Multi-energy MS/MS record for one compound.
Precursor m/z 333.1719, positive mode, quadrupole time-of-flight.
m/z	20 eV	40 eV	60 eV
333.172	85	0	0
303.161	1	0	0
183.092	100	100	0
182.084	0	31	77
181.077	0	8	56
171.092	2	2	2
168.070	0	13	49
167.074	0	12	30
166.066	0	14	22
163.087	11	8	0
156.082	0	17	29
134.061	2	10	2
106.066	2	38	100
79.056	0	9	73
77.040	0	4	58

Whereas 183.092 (C12H11N2+) is the most intense fragment under gentle conditions, 106.066 (C7H8N+) prevails under harsh ones.
{"adduct": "[M+H]+", "formula": "C20H20N4O", "smiles": "CCc1cccc(C(=O)N2CCc3c(cnn3-c3ccccc3)C2)n1", "name": "2-ethyl-6-{1-phenyl-1H,4H,5H,6H,7H-pyrazolo[4,3-c]pyridine-5-carbonyl}pyridine"}
